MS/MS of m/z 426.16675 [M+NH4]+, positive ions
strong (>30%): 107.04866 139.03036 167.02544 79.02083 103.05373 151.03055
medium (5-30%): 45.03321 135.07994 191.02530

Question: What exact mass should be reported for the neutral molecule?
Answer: 408.1340
Question: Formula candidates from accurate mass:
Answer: C21H25ClO6 (-2.6 ppm), C14H24F4N2O5S (-3.1 ppm), C14H24N4O8S (+3.5 ppm), C22H20F4O3 (-4.7 ppm); 100 CHNOPSFCl formulas within 5 ppm
Question: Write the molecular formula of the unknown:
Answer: C21H25ClO6
Question: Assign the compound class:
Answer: Organooxygen compounds / Carbohydrates and carbohydrate conjugates
Question: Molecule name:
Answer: Dapagliflozin
Question: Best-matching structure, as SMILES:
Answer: CCOc1ccc(Cc2cc(C3OC(CO)C(O)C(O)C3O)ccc2Cl)cc1
Question: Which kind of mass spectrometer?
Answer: Orbitrap ID-X
Question: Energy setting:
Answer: NCE 60%
